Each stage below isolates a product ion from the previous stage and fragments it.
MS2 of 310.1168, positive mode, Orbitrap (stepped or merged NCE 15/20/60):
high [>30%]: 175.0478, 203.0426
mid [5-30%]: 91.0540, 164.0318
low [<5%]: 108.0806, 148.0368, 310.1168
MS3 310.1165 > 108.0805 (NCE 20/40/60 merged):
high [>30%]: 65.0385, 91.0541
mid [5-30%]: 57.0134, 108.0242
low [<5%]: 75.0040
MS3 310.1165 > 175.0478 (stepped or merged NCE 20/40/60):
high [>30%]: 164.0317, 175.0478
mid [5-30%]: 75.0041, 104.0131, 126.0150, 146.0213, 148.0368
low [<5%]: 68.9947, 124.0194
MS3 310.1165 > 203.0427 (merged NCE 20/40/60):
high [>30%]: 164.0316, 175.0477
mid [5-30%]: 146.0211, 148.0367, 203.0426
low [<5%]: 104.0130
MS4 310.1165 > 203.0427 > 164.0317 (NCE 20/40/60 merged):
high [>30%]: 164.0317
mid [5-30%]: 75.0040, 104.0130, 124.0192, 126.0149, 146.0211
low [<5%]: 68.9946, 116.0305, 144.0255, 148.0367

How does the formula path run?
C15H15F3N3O+ -(C8H5F3N2O)-> C7H10N+
C15H15F3N3O+ -(C8H9NO)-> C7H6F3N2+
C15H15F3N3O+ -(C7H9N)-> C8H6F3N2O+ -(C2HN)-> C6H5F3NO+
adduct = [M+H]+
formula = C15H14F3N3O
smiles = O=C(CNc1ccc(C(F)(F)F)cn1)NCc1ccccc1
